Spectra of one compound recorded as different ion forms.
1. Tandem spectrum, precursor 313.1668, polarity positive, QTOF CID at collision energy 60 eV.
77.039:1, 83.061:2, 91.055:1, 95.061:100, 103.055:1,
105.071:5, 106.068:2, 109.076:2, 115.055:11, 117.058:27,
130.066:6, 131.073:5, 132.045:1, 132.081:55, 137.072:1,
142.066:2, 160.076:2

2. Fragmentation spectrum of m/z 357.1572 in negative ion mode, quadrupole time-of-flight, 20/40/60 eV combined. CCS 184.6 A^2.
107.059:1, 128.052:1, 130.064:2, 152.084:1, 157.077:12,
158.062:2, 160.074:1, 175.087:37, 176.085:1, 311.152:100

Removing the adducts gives 312.1595 from 313.1668 as [M+H]+; 312.1590 from 357.1572 as [M+HCOO]-.
FORMULA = C17H20N4O2
FRAGMENTS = from the [M+HCOO]- precursor, 311.152 C17H19N4O2-; 175.087 C10H11N2O-; 157.077 C10H9N2-
SMILES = Cn1cc(CCC(=O)N2CC(C(N)=O)Cc3ccccc32)cn1
